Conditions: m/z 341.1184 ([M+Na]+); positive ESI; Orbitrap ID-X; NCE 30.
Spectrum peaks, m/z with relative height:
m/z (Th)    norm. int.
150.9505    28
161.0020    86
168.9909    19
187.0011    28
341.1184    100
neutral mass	318.1292
formula	C16H16F2N4O
precursor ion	C16H16F2N4NaO+
groups	amide; benzene ring
smiles	O=C(NC1(C(F)F)CC1)c1nc(C2CC2)n(-c2ccccc2)n1
